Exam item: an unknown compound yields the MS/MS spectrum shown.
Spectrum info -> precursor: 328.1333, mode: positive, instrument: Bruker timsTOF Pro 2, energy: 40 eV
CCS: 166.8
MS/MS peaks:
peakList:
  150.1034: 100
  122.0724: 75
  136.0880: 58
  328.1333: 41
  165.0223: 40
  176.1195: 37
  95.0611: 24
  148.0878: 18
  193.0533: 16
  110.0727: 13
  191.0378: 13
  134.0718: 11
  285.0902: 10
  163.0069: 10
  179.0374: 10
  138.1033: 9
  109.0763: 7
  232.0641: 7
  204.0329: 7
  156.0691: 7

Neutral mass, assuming [M+H]+: 328.1333 - 1.0073 = 327.1260 Da.
Exam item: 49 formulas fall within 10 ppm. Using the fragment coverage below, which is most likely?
C13H19FN5O2P 0.0 ppm, 98%
C14H21N3O4S +2.3 ppm, 100%
C17H18ClN5 +2.9 ppm, 100%
C15H14FN7O +5.0 ppm, 98%
C15H22FN3S2 +6.4 ppm, 100%
Tie-break: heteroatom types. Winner C17H18ClN5 (+2.9 ppm, RDBE 11); runner-up C14H21N3O4S needs more element kinds.
My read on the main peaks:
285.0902 C15H14ClN4+, loss of C2H5N
193.0533 C10H10ClN2+, loss of C7H9N3
191.0378 C10H8ClN2+, loss of C7H11N3
165.0223 C8H6ClN2+, loss of C9H13N3
150.1034 C8H12N3+, loss of C9H7ClN2
148.0878 C8H10N3+, loss of C9H9ClN2
134.0718 C7H8N3+, loss of C10H11ClN2
110.0727 C5H8N3+, loss of C12H11ClN2
95.0611 C5H7N2+, loss of C12H12ClN3
Structural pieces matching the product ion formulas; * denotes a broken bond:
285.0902 *c1ccc(N2CCCN(c3ccc(*)c(Cl)c3)CC2)nn1
110.0727 *N(*)c1ccc(C)nn1
95.0611 *c1ccc(C)nn1
Everything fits 2-chloro-4-[4-(6-methylpyridazin-3-yl)-1,4-diazepan-1-yl]benzonitrile, C17H18ClN5, SMILES Cc1ccc(N2CCCN(c3ccc(C#N)c(Cl)c3)CC2)nn1.
